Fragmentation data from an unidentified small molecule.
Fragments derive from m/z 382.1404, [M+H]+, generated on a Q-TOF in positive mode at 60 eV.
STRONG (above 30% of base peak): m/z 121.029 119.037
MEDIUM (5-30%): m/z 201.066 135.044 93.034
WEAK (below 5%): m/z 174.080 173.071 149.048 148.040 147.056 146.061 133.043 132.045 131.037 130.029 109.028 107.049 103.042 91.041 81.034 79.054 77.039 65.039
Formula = C20H19N3O5
Smiles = CC(C)Oc1ccc(-c2nonc2NC(=O)C2COc3ccccc3O2)cc1
Name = N-{4-[4-(propan-2-yloxy)phenyl]-1,2,5-oxadiazol-3-yl}-2,3-dihydro-1,4-benzodioxine-2-carboxamide
